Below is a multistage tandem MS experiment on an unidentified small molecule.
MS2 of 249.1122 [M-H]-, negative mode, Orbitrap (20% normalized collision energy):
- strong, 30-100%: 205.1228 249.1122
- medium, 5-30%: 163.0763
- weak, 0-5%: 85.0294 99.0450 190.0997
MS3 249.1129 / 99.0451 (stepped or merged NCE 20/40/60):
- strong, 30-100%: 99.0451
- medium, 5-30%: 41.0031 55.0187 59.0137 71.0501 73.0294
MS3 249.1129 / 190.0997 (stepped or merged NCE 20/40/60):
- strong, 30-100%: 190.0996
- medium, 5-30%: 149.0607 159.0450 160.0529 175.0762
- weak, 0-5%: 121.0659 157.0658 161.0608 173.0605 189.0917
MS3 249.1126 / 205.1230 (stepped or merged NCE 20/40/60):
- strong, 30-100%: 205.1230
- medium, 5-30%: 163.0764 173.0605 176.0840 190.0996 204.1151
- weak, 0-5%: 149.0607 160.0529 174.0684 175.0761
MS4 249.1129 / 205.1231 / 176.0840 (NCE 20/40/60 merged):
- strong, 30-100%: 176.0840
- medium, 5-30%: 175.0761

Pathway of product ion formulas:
C14H17O4-, minus C9H10O2 gives C5H7O2-
C14H17O4-, minus C2H3O2 gives C12H14O2-
C14H17O4-, minus CO2 gives C13H17O2-, minus C2H5 gives C11H12O2-
Formula: C14H18O4
Name: Trolox
Smiles: CC1(C(=O)O)CCc2c(C)c(O)c(C)c(C)c2O1
